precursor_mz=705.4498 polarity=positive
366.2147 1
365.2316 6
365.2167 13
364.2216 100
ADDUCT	[2M+Na]+
FORMULA	C17H31N3O4
INSTRUMENT	Bruker timsTOF Pro 2
COLLISION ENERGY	20 eV
CCS	266.1
